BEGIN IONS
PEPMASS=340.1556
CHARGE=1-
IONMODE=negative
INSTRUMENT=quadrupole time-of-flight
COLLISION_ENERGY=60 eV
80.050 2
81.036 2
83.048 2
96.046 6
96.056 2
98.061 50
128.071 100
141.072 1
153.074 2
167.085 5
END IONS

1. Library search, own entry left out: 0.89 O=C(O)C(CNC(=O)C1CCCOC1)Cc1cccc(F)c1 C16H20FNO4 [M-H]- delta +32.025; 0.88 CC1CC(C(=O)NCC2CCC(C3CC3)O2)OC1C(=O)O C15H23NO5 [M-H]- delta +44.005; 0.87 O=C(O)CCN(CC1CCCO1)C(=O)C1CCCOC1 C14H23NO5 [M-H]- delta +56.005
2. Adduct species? [M-H]-
3. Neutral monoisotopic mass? 341.1627
4. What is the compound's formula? C20H23NO4
5. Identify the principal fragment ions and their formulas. 167.085 C13H11-, 128.071 C6H10NO2-, 98.061 C5H8NO-, 96.046 C5H6NO-
6. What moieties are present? carboxylic acid, amide, benzene ring
7. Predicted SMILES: c1cccc2cc(CC(CNC(=O)C3CCCOC3)C(=O)O)ccc12
